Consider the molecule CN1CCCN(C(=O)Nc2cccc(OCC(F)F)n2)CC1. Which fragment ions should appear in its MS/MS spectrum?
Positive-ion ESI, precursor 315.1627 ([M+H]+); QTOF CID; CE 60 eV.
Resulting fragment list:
strong (>30%): 91.0296 [C5H3N2+] 94.0295 108.0322 [C5H4N2O+] 119.0248
medium (5-30%): 66.0337 [C4H4N+] 72.0808 [C4H10N+] 80.0369 [C4H4N2+] 87.0918 [C4H11N2+] 93.0209 115.1239 [C6H15N2+] 136.0276 [C6H4N2O2+] 137.0350 [C6H5N2O2+] 158.0424 [C7H6F2NO+] 181.0410 [C8H6FN2O2+] 201.0478 [C8H7F2N2O2+]
weak (<5%): 64.0184 [C4H2N+] 65.0207 [C2H3F2+] 110.0411 113.0721 [C5H9N2O+] 113.1077 [C6H13N2+]
Ion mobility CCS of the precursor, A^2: 163.0
